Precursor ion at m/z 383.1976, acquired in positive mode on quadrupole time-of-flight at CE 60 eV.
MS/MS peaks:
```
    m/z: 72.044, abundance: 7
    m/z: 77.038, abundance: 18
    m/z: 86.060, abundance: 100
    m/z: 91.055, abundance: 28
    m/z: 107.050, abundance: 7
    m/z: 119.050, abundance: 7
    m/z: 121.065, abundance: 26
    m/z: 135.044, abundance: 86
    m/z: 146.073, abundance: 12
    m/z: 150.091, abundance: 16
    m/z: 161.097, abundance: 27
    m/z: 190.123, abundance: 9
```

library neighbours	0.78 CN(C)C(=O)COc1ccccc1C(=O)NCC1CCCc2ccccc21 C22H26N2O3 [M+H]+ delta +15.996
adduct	[M+H]+
formula	C22H26N2O4
fragments	135.044 C8H7O2+, 91.055 C7H7+, 86.060 C4H8NO+
diagnostic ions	91.055 = benzyl/tropylium; 77.038 = phenyl
smiles	COc1ccccc1C1CCN(C(=O)c2ccccc2OCC(=O)N(C)C)C1
